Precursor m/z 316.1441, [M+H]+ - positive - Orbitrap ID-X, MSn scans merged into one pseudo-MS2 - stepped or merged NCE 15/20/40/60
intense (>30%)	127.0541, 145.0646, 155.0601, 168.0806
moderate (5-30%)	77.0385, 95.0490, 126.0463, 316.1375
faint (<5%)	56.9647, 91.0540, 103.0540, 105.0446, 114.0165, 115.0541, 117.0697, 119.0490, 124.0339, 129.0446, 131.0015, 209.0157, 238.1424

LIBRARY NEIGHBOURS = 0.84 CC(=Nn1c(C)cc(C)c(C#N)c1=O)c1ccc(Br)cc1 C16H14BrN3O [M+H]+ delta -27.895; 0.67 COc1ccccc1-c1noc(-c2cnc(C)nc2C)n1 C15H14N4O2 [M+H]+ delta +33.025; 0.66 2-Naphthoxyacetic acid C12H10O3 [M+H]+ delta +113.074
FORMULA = C20H17N3O
FRAGMENTS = 168.0806 C12H10N+; 127.0541 C10H7+; 126.0463 C10H6+; 77.0385 C6H5+
GROUPS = nitrile; benzene ring; pyridine
SMILES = CC(=Nn1c(C)cc(C)c(C#N)c1=O)c1ccc2ccccc2c1
